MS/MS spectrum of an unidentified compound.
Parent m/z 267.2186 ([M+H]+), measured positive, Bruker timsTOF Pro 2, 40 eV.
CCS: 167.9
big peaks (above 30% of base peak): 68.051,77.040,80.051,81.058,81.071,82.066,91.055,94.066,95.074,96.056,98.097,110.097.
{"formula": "C14H26N4O", "groups": "methoxy, secondary amine", "smiles": "CCCn1cc(C(C)NC2CCCCC2OC)nn1"}
